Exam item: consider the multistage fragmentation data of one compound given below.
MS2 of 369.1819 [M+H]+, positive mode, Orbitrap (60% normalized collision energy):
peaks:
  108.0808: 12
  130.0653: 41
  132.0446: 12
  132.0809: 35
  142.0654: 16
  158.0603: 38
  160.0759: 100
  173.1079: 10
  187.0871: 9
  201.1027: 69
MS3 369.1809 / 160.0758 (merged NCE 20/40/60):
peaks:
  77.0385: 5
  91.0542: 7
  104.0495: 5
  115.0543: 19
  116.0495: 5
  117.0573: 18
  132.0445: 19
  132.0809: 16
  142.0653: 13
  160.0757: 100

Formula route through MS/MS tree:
C21H25N2O4+, minus C11H15NO3 gives C10H10NO+
Formula	C21H24N2O4
Smiles	COC(=O)C1=COC(C)C2CN3CCC4(C(=O)Nc5ccccc54)C3CC12
Name	Uncarine A
